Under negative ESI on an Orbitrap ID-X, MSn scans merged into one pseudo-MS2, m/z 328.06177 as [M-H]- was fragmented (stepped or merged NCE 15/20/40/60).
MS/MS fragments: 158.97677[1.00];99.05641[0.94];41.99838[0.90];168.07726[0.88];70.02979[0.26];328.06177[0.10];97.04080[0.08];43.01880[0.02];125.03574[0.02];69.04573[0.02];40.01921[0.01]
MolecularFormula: C14H17Cl2N3O2. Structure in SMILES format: CC(Cc1ccc(Cl)cc1Cl)NC(=O)N1CCNC(=O)C1.
